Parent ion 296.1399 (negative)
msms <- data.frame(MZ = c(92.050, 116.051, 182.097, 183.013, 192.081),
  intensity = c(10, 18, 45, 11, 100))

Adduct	[M-H]-
Formula	C17H19N3O2
Rdbe	10
Smiles	CNC(=O)NC(=O)CNc1ccccc1Cc1ccccc1
Instrument	Bruker timsTOF Pro 2
Collision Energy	60 eV
Ccs	186.2
